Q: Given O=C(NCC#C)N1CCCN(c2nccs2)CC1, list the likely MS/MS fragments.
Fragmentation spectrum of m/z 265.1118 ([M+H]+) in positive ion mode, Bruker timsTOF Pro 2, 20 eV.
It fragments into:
{"Mz": [184.0908,210.0701,265.1125,182.0389,186.0873,141.0488,127.0326,212.0680,182.0746], "h": [100,69,31,17,6,6,4,4,2]}
CCS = 150.5
